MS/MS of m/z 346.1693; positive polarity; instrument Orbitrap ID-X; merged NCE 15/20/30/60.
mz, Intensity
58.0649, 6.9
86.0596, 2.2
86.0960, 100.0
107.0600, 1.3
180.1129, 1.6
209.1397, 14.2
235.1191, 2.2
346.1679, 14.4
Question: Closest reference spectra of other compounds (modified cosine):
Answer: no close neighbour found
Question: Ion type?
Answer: [M+H]+
Question: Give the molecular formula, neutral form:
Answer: C17H23N5OS
Question: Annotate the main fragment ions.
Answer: 86.0960 C5H12N+, 58.0649 C3H8N+
Question: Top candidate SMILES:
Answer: CCC(Oc1ccccc1)c1nn2c(CN(CC)CC)nnc2s1
Question: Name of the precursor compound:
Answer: N-ethyl-N-{[6-(1-phenoxypropyl)[1,2,4]triazolo[3,4-b][1,3,4]thiadiazol-3-yl]methyl}ethanamine
